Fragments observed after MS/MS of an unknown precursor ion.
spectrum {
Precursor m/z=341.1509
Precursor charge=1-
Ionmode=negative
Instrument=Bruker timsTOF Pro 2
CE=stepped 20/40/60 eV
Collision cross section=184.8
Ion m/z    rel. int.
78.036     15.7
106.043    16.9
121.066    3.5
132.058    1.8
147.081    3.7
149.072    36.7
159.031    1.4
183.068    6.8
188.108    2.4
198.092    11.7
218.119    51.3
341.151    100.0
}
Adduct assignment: [M-H]-
Monoisotopic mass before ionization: 342.1580
Parent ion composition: C19H21N2O4-
Formula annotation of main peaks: 218.119 C13H16NO2-, 149.072 C8H9N2O-, 106.043 C7H6O-
What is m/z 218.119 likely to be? C13H16NO2-
Which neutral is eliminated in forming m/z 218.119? C6H5NO2
Which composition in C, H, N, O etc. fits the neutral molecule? C19H22N2O4
What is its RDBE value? 10
Which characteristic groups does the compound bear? carboxylic acid; amide; methoxy; benzene ring; pyridine
Resolved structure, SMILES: CCN(C(=O)c1cccc(C(=O)O)n1)C(C)Cc1ccc(OC)cc1
Name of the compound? 6-{ethyl[1-(4-methoxyphenyl)propan-2-yl]carbamoyl}pyridine-2-carboxylic acid
